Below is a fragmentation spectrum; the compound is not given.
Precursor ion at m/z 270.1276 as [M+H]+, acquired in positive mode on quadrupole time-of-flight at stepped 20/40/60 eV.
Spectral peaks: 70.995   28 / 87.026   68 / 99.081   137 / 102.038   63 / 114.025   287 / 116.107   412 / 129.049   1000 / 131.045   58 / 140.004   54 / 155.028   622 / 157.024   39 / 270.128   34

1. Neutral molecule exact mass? 269.1198
2. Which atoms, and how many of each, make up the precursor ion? C12H20N3O2S+
3. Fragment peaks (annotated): 155.028 C6H7N2OS+; 129.049 C5H9N2S+; 116.107 C6H14NO+; 114.025 C4H6N2S+; 99.081 C6H11O+
4. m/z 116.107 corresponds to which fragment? C6H14NO+
5. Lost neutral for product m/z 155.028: C6H13NO
6. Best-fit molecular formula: C12H19N3O2S
7. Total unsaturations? 5
8. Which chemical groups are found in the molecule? urea; thiazole
9. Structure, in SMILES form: CCc1csc(NC(=O)NC(C)C2CCCO2)n1
